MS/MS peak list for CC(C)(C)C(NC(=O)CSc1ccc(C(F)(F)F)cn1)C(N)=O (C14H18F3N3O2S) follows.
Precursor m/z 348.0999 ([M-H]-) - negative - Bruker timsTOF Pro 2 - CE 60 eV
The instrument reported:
Large | 98.0127 [C3H2N2O2-]; 146.0227 [C6H3F3N-]; 151.9977 [C7H3FNS-]; 172.0043 [C7H4F2NS-]; 177.9953 [C6H3F3NS-]
Medium | 130.9777; 157.9883 [C6H2F2NS-]; 162.0172
